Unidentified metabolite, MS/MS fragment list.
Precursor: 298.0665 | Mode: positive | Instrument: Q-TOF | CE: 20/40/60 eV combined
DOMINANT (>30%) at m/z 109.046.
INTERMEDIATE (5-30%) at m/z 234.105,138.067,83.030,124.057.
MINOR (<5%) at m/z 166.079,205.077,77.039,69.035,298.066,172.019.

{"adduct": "[M+H]+", "neutral_mass": "297.0583", "precursor_ion": "C12H13FN3O3S+", "fragments": "109.046 C7H6F+", "diagnostic_ions": "109.046 = fluorobenzyl", "formula": "C12H12FN3O3S", "rdbe": "8", "groups": "aniline nitrogen; sulfonamide; benzene ring; aryl fluoride", "smiles": "n1oc(C2CC2)nc1NS(=O)(=O)Cc1ccccc1F"}
